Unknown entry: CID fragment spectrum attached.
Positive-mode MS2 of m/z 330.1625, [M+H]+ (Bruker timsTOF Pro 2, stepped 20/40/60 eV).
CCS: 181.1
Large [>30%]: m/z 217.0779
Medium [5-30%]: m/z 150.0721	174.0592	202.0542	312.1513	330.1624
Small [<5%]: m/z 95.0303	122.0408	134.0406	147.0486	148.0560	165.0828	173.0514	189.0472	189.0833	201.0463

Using [M+H]+, the arithmetic 330.1625 - 1.0073 gives 329.1552 Da for M.
Within 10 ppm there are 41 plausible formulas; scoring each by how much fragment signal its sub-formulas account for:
C18H20FN3O2 +3.9 ppm, 99%
C11H17F2N9O +8.5 ppm, 96%
C13H23N5O3S +9.3 ppm, 96%
Chosen: C18H20FN3O2. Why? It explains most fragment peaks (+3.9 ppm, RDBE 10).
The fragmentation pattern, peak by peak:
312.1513 C18H19FN3O+, loss of water (H2O)
217.0779 C12H10FN2O+, loss of C6H11NO
202.0542 C11H7FN2O+, loss of C7H14NO
201.0463 C11H6FN2O+, loss of C7H15NO
174.0592 C10H7FN2+, loss of C8H14NO2
Fragmentation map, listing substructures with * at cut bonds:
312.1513 *C1CN(C(=O)c2cnn(-c3ccc(F)cc3)c2CC)CC12CC2
217.0779 *C(=O)c1cnn(-c2ccc(F)cc2)c1CC
202.0542 *Cc1c(C(*)=O)cnn1-c1ccc(F)cc1
201.0463 *Cc1c(C(*)=O)cnn1-c1ccc(F)cc1
Pretty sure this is 5-[5-ethyl-1-(4-fluorophenyl)-1H-pyrazole-4-carbonyl]-5-azaspiro[2.4]heptan-7-ol, C18H20FN3O2, SMILES CCc1c(C(=O)N2CC(O)C3(CC3)C2)cnn1-c1ccc(F)cc1.
